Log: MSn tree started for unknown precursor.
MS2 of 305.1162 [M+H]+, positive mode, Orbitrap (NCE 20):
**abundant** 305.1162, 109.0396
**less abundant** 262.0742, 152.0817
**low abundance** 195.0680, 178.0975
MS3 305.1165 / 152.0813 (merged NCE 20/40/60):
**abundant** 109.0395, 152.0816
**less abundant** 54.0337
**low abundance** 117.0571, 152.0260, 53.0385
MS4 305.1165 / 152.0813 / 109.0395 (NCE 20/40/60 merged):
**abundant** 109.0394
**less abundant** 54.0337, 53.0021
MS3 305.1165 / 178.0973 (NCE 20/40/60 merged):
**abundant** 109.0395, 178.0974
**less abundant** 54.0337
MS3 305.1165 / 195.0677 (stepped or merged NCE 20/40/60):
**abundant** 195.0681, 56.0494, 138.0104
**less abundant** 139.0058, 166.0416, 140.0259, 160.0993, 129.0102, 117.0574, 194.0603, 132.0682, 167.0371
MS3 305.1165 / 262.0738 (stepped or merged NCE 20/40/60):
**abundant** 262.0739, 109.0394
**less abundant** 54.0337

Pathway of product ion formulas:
C15H18ClN4O+, minus C8H8ClN gives C7H10N3O+, minus C2H5N gives C5H5N2O+
C15H18ClN4O+, minus C6H6ClN gives C9H12N3O+
C15H18ClN4O+, minus C5H6N2O gives C10H12ClN2+
C15H18ClN4O+, minus C2H5N gives C13H13ClN3O+
FORMULA	C15H17ClN4O
SMILES	Cn1nccc1C(=O)N1CCN(c2ccc(Cl)cc2)CC1
NAME	1-(4-chlorophenyl)-4-[(1-methyl-1H-pyrazol-5-yl)carbonyl]piperazine
